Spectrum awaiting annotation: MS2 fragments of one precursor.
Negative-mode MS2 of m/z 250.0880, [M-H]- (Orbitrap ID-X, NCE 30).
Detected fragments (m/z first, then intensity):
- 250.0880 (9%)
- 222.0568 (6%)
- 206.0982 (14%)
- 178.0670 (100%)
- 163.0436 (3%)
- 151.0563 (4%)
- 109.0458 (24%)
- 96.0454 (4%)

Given [M-H]-, one obtains M = 250.0880 + 1.0073 = 251.0953 Da.
A 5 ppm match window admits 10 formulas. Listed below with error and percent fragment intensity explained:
C11H16F3NS -1.1 ppm, 19%
C8H15ClFN5O +1.4 ppm, 20%
C13H14FNO3 -2.0 ppm, 100%
C7H15FN5O2P +2.1 ppm, 87%
C6H11F2N7O2 +4.2 ppm, 87%
The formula C13H14FNO3 best accounts for the observed fragments, at -2.0 ppm and RDBE 7.
Fragment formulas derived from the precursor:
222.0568 C11H9FNO3-, loss of ethylene (C2H4)
206.0982 C12H13FNO-, loss of carbon dioxide (CO2)
178.0670 C10H9FNO-, loss of C3H4O2
109.0458 C7H6F-, loss of C6H7NO3
96.0454 C5H6NO-, loss of C8H7FO2
Fragment-to-structure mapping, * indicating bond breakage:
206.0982 *C1(NC(=O)c2cc(C)cc(F)c2)CCC1
109.0458 *c1cc(C)cc(F)c1
Verdict: Cc1cc(F)cc(C(=O)NC2(C(=O)O)CCC2)c1 (formula C13H14FNO3).
